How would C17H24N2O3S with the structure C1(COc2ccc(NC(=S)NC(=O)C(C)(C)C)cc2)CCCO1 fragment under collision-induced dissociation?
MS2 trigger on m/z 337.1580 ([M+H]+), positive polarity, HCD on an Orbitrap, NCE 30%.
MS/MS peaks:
m/z,intensité,attribution
57.0697,21,C4H9+
84.0806,2,C5H10N+
85.0646,3,C5H9O+
102.0911,100,C5H12NO+
194.1175,16,C11H16NO2+
236.0741,4,C12H14NO2S+
